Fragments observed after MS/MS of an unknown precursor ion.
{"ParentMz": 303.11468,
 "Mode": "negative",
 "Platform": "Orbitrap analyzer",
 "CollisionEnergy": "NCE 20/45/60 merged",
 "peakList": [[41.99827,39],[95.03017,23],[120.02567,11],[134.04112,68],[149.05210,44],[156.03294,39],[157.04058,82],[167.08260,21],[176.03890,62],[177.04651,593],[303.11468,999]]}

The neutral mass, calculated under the [M-H]- assumption, is 303.11468 + 1.0073 = 304.1220 Da.
23 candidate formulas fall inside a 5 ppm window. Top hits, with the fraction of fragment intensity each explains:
C16H17FN2O3 -1.2 ppm, 100%
C7H19F2N6O3P -1.6 ppm, 86%
C10H18FN6O2P +2.2 ppm, 92%
C9H17FN8OS -3.5 ppm, 92%
C9H14F2N8O2 +3.9 ppm, 92%
We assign C16H17FN2O3, which fits the MS/MS peaks best (-1.2 ppm; RDBE = 9).
Which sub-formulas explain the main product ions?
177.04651 C9H6FN2O-, loss of C7H10O2
176.03890 C9H5FN2O-, loss of C7H11O2
157.04058 C9H5N2O-, loss of C7H11FO2
156.03294 C9H4N2O-, loss of C7H12FO2
149.05210 C8H6FN2-, loss of C8H10O3
134.04112 C8H5FN-, loss of C8H11NO3
41.99827 CNO-, loss of C15H16FNO2; cyanate
For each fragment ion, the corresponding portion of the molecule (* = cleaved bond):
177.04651 *Nc1nc(-c2ccccc2F)co1
176.03890 *Nc1nc(-c2ccccc2F)co1
157.04058 *Nc1nc(-c2ccccc2*)co1
156.03294 *Nc1nc(-c2ccccc2*)co1
Structure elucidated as CC1CC(C(=O)Nc2nc(-c3ccccc3F)co2)CCO1; its formula is C16H17FN2O3.
